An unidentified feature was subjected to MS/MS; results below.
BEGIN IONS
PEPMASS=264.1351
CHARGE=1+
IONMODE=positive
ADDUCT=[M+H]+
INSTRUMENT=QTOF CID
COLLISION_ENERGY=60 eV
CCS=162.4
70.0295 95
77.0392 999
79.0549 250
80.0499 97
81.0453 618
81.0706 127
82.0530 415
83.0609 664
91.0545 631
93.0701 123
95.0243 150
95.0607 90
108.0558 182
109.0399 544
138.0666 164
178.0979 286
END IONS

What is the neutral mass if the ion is [M+H]+? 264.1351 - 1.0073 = 263.1278 Da.
Candidate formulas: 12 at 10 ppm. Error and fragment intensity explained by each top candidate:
C13H17N3O3 +3.2 ppm, 96%
C11H19F2N3S +4.0 ppm, 75%
C11H14FN7 -6.3 ppm, 75%
C7H18N7O2P +7.1 ppm, 96%
Coverage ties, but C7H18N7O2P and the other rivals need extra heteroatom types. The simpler C13H17N3O3 is right (+3.2 ppm; RDBE 7).
Product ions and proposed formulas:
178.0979 C9H12N3O+, loss of C4H6O2
109.0399 C5H5N2O+, loss of C8H13NO2
108.0558 C5H6N3+, loss of C8H12O3
91.0545 C7H7+, loss of C6H11N3O3
83.0609 C4H7N2+, loss of C9H11NO3
82.0530 C4H6N2+, loss of C9H12NO3
81.0453 C4H5N2+, loss of C9H13NO3
79.0549 C6H7+, loss of C7H11N3O3
77.0392 C6H5+, loss of C7H13N3O3
Spectrum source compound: Cn1cncc1C(=O)N1CC(C(=O)O)C(C2CC2)C1, C13H17N3O3.
